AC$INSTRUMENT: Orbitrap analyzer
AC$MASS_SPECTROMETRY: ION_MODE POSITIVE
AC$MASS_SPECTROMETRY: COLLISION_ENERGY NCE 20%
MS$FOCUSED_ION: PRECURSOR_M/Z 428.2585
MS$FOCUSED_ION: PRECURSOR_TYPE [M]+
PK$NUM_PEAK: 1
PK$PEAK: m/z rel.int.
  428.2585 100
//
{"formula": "C29H34NO2+"}
